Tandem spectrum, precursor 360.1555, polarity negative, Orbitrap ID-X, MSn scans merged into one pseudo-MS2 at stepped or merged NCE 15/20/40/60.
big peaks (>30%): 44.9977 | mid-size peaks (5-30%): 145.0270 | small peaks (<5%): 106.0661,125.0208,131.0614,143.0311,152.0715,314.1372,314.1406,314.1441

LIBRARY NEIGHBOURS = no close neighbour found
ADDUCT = [M+HCOO]-
CANDIDATE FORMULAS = C17H21N3O3 (-3.2 ppm), C10H26FN5OS2 (+3.2 ppm), C8H23FN7O3P (-3.5 ppm); 16 CHNOPSFCl formulas within 5 ppm
FORMULA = C17H21N3O3
FRAGMENTS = 106.0661 C7H8N-
GROUPS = urea, pyridine, morpholine, furan
NAME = 2-(furan-2-yl)-N-[2-(3-methylpyridin-4-yl)ethyl]morpholine-4-carboxamide
SMILES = Cc1cnccc1CCNC(=O)N1CCOC(c2ccco2)C1
